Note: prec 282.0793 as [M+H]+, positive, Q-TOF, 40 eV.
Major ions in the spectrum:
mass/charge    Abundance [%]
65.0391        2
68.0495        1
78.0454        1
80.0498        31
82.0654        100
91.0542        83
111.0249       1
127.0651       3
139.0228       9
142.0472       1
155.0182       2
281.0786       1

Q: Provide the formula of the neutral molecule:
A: C13H15NO4S
Q: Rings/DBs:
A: 7
Q: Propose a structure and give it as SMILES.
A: C#CCCC(NS(=O)(=O)c1ccc(C)cc1)C(=O)O
Q: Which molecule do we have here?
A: (2S)-2-(4-methylbenzenesulfonamido)hex-5-ynoic acid
